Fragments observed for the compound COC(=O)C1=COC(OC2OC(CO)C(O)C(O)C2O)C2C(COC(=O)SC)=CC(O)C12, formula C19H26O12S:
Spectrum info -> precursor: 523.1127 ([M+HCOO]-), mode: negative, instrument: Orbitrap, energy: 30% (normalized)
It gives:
44.9976 100 CHO2-
59.0132 10 C2H3O2-
71.0132 17 C3H3O2-
89.0237 17 C3H5O3-
101.0238 14 C4H5O3-
113.0237 11 C5H5O3-
119.0342 6 C4H7O4-
137.0600 8 C8H9O2-
161.0447 6 C6H9O5-
191.0338 7 C10H7O4-
193.0498 5 C10H9O4-
205.0496 6 C11H9O4-
223.0601 35 C11H11O5-
241.0707 19 C11H13O6-
353.0865 7
385.1129 19 C17H21O10-
